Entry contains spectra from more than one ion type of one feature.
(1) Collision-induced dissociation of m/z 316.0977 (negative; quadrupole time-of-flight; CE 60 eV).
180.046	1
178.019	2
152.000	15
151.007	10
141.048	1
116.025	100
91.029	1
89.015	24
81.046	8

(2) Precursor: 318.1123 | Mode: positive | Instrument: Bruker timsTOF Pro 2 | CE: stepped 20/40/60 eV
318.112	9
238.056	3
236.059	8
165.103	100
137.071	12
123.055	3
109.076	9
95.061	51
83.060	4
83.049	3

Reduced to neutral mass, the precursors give 317.1050 from 316.0977 as [M-H]-; 317.1050 from 318.1123 as [M+H]+.
Molecular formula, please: C15H16ClN5O
Fragmentation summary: from the [M-H]- precursor, 151.007 C7H4ClN2-, 116.025 C6H2N3-, 89.015 C5HN2-, 81.046 C4H5N2-
Report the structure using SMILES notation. Cn1cc(C2OCCCC2Nc2ncc(C#N)cc2Cl)cn1
